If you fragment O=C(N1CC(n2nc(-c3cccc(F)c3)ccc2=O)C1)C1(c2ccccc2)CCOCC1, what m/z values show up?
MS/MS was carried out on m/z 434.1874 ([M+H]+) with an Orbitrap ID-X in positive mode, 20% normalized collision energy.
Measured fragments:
strong (>30%): 434.187 [C25H25FN3O3+] 247.088
medium (5-30%): 244.133 [C15H18NO2+] 235.118 234.115 161.096 [C11H13O+]
weak (<5%): 246.104 [C13H13FN3O+] 229.077 [C13H10FN2O+]
